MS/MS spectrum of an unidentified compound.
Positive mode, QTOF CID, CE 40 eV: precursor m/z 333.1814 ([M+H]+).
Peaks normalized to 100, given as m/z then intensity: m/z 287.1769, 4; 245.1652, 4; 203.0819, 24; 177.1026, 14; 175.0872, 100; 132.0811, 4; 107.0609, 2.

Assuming [M+H]+, what neutral mass results? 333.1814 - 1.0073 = 332.1741 Da.
How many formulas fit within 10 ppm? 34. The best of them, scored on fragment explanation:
C18H24N2O4 +1.6 ppm, 100%
C16H29O5P -3.4 ppm, 98%
C17H29ClO4 -4.0 ppm, 98%
C16H21FN6O -5.9 ppm, 100%
Rather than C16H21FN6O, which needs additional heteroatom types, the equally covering C18H24N2O4 is selected (+1.6 ppm, RDBE 8).
My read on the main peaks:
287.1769 C17H23N2O2+, loss of formic acid (or H2O + CO) (CH2O2)
245.1652 C15H21N2O+, loss of C3H4O3
203.0819 C11H11N2O2+, loss of C7H14O2
177.1026 C10H13N2O+, loss of C8H12O3
175.0872 C10H11N2O+, loss of C8H14O3
The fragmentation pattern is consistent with CCC(CC)(CC(=O)Nc1ccc(N2CCCC2=O)cc1)C(=O)O, formula C18H24N2O4.
